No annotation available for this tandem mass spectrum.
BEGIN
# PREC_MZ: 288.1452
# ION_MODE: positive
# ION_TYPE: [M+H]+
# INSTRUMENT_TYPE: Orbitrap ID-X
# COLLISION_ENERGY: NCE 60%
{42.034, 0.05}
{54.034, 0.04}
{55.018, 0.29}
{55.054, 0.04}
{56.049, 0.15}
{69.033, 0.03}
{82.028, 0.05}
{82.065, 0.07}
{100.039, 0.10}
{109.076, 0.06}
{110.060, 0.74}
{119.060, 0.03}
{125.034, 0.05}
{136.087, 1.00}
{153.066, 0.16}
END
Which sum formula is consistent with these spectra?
C14H17N5O2
Identify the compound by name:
5-[({5H,6H,7H-cyclopenta[d]pyrimidin-4-yl}amino)methyl]-1-ethyl-1,2,3,4-tetrahydropyrimidine-2,4-dione
Canonical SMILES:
CCn1cc(CNc2ncnc3c2CCC3)c(=O)[nH]c1=O
